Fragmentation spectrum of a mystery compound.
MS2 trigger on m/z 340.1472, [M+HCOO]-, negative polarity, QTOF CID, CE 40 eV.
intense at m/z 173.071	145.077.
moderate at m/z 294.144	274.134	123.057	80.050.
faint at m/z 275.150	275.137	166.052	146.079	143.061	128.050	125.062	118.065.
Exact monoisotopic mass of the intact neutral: 295.1496
State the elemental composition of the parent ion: C16H20F2N3O3-
Give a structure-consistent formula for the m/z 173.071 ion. C10H9N2O-
State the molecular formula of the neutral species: C15H19F2N3O
Rings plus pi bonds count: 7
2D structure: NC1c2ccccc2CC1NC(=O)N1CCC(F)(F)CC1
Which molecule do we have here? N-[(1R,2R)-1-amino-2,3-dihydro-1H-inden-2-yl]-4,4-difluoropiperidine-1-carboxamide
